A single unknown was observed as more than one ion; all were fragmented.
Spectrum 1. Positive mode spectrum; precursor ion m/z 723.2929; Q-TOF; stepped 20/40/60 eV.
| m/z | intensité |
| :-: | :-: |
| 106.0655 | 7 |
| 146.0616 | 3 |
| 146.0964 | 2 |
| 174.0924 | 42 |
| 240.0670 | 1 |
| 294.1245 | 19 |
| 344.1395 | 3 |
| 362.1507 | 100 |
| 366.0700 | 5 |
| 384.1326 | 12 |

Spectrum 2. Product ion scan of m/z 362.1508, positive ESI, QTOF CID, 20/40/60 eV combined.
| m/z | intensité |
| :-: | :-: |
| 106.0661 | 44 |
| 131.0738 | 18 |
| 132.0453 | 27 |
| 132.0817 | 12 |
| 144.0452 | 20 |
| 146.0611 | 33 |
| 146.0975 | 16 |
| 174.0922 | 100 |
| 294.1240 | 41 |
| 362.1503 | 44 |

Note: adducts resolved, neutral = 361.1428 from 723.2929 as [2M+H]+, 361.1435 from 362.1508 as [M+H]+.
What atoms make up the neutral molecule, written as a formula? C21H19N3O3. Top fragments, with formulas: from the [2M+H]+ precursor, 362.1507 C21H20N3O3+; 344.1395 C21H18N3O2+; 294.1245 C17H16N3O2+; 174.0924 C11H12NO+; 106.0655 C7H8N+. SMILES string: O=C(NCc1cccc(NC(=O)C2CC2)c1)c1cc2ccccc2c(=O)[nH]1.
